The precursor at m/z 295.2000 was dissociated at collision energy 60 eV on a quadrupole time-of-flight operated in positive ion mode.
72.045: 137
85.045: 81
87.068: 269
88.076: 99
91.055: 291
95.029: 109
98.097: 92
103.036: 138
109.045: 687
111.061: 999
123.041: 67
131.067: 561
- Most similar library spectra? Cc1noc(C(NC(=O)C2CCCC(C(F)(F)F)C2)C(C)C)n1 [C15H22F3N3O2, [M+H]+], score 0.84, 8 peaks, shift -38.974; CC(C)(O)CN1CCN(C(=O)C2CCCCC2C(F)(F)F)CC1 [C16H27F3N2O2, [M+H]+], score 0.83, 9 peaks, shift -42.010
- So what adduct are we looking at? [M+H]+
- Based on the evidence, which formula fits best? C14H25F3N2O
- Molecular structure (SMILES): CCNC(=O)C(C)(C)CNC1CCCC(C(F)(F)F)C1
